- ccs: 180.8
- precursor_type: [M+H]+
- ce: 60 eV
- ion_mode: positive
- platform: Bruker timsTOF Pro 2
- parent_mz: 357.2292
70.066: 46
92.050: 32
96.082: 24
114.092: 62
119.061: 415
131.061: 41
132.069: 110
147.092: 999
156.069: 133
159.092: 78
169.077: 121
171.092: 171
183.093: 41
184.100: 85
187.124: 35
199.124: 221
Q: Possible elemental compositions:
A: C20H28N4O2 (+2.0 ppm), C10H29FN10OS (-3.2 ppm), C15H26F2N8 (-8.2 ppm); 35 CHNOPSFCl formulas within 10 ppm
Q: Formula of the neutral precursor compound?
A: C20H28N4O2
Q: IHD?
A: 9
Q: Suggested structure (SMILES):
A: CCn1c(C2CCCN2C(=O)CNCC2CCCO2)nc2ccccc21
